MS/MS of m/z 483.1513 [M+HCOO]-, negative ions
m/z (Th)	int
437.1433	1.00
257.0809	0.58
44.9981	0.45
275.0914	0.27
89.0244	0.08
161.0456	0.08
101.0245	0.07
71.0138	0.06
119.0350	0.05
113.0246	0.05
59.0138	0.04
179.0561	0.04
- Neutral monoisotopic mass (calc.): 438.1526
- Anyone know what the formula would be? C21H26O10
- Determine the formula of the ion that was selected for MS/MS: C22H27O12-
- Assign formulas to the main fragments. 275.0914 C15H15O5-; 257.0809 C15H13O4-; 161.0456 C6H9O5-; 89.0244 C3H5O3-; 44.9981 CHO2-
- Which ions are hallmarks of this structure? 113.0246 = hexuronic-acid or hexose ring fragment; 59.0138 = acetate or sugar cross-ring ion
- Ontology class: 1-benzopyrans
- Metabolite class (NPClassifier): Polyketides > Chromanes
- Proposed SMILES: c1c(C)oc2cc3c(c(O)c2c1=O)CC(C(C)(C)OC1OC(CO)C(O)C(O)C1O)O3
- Which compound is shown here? Monnieriside g
- Biological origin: Cnidium monnieri
- Instrument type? Orbitrap ID-X
- Which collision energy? 20% (normalized)
